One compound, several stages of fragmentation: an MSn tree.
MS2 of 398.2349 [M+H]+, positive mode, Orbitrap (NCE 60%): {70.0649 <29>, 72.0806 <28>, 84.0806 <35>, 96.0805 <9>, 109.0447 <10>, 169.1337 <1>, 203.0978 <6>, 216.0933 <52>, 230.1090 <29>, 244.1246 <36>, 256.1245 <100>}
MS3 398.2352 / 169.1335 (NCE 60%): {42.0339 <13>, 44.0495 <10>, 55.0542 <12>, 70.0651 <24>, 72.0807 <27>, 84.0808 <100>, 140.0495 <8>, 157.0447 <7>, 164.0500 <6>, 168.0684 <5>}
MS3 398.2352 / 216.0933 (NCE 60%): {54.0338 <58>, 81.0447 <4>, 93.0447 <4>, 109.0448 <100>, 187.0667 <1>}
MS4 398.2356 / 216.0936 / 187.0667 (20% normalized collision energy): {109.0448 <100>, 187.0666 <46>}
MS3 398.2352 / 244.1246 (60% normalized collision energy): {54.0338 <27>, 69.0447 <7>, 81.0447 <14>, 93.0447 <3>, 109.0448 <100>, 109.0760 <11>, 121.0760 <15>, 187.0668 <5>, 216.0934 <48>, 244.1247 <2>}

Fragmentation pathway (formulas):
C22H29FN5O+, minus C13H12FN3 gives C9H17N2O+
C22H29FN5O+, minus C10H18N2O gives C12H11FN3+, minus CH3N gives C11H8FN2+
C22H29FN5O+, minus C8H14N2O gives C14H15FN3+
State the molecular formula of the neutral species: C22H28FN5O. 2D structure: C(C(=O)N1CCCC1)N1CCCN(c2ccnc(Cc3ccc(F)cc3)n2)CC1.
